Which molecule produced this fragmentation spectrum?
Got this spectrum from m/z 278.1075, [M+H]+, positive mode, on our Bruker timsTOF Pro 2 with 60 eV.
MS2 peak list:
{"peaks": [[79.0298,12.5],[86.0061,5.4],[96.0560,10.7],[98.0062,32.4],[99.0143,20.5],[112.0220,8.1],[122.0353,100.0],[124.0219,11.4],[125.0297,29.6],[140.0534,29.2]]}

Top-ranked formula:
C12H15N5OS
Resolved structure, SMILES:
CCC(C)(NC(=O)Nc1cccnn1)c1nccs1
Compound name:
1-(pyridazin-3-yl)-3-[2-(1,3-thiazol-2-yl)butan-2-yl]urea
